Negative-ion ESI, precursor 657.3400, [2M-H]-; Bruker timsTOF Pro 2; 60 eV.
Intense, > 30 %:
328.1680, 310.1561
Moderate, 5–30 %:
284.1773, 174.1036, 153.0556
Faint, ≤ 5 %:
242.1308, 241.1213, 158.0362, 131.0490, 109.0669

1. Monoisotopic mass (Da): 329.1739
2. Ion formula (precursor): C36H45N6O6-
3. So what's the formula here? C18H23N3O3
4. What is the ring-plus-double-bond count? 9
5. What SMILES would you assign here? CC(C)n1cc2cc(NC(=O)C3CCC(C(=O)O)CC3)ccc2n1
